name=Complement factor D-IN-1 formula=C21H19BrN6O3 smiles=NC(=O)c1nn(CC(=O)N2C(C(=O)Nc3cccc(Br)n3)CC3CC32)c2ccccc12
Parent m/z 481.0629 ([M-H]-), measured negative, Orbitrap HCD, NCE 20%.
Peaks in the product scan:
msms:
  - [160.052, 4]
  - [170.956, 7]
  - [280.008, 19]
  - [309.098, 100]
  - [481.061, 7]
